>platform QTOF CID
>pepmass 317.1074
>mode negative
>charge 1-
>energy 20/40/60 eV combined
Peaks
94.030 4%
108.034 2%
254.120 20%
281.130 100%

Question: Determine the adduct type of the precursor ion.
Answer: [M-H]-
Question: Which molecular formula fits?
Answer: C17H19ClN2O2
Question: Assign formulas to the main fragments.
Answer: 281.130 C17H17N2O2-, 254.120 C16H16NO2-, 94.030 C5H4NO-
Question: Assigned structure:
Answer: Cc1ccccc1C(NC(=O)Cc1c(C)noc1Cl)C1CC1
Question: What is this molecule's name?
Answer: 2-(5-chloro-3-methyl-1,2-oxazol-4-yl)-N-[cyclopropyl(2-methylphenyl)methyl]acetamide
